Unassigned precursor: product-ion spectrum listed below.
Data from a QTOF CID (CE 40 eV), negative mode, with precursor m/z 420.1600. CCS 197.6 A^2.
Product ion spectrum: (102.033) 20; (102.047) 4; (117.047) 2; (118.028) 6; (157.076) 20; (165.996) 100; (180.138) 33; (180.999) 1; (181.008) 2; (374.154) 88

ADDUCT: [M+HCOO]-
FORMULA: C19H25N3O3S
SMILES: N#Cc1ccccc1S(=O)(=O)N1CCCC(C(=O)NC2CCCCC2)C1
